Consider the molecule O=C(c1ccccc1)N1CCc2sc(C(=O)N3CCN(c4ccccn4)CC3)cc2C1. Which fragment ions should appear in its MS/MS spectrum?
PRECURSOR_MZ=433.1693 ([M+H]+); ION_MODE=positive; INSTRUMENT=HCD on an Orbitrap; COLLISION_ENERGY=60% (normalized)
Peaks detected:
[105.0330, 100] [C7H5O+]|[270.0583, 21] [C15H12NO2S+]|[137.0051, 18] [C7H5OS+]|[241.0316, 9] [C14H9O2S+]|[95.0487, 3]|[149.0050, 3] [C8H5OS+]
